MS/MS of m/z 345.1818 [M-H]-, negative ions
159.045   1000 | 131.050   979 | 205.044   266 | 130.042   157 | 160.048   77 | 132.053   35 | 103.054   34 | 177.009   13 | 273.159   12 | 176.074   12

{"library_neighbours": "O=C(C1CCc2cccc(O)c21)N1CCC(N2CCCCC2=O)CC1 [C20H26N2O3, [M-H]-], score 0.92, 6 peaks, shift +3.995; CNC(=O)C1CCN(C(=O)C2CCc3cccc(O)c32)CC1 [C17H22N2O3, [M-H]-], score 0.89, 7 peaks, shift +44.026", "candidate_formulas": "C19H26N2O4 (-0.5 ppm), C15H30F3O3P (+1.8 ppm), C14H27ClN6O2 (+1.9 ppm); 39 CHNOPSFCl formulas within 10 ppm", "formula": "C19H26N2O4", "fragments": "159.045 C10H7O2-, 131.050 C9H7O-, 130.042 C9H6O-, 103.054 C8H7-", "name": "ethyl N-[1-(7-hydroxy-2,3-dihydro-1H-indene-1-carbonyl)piperidin-4-yl]-N-methylcarbamate", "smiles": "CCOC(=O)N(C)C1CCN(C(=O)C2CCc3cccc(O)c32)CC1", "instrument": "Bruker timsTOF Pro 2", "collision_energy": "40 eV", "ccs": "199.3"}
